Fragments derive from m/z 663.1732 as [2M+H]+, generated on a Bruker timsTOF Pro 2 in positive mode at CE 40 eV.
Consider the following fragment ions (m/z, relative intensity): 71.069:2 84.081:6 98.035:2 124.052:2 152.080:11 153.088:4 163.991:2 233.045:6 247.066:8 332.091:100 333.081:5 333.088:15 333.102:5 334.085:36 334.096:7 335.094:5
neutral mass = 331.0836
formula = C15H14ClN5O2
fragments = 332.091 C15H15ClN5O2+; 152.080 C7H10N3O+; 84.081 C5H10N+
smiles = N#Cc1ccc(Cl)c(C(=O)N2CCCCC2c2nc(=O)[nH][nH]2)c1
name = 4-chloro-3-[2-(5-oxo-2,5-dihydro-1H-1,2,4-triazol-3-yl)piperidine-1-carbonyl]benzonitrile
